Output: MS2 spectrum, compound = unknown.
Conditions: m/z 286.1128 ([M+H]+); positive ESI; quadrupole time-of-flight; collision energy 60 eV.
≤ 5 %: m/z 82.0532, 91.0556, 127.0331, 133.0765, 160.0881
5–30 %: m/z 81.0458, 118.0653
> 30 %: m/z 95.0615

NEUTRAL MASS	285.1048
PRECURSOR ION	C14H16N5S+
FRAGMENTS	95.0615 C5H7N2+, 91.0556 C7H7+, 81.0458 C4H5N2+
FORMULA	C14H15N5S
SMILES	Cc1ccc(-c2nnc(SCc3nccn3C)[nH]2)cc1
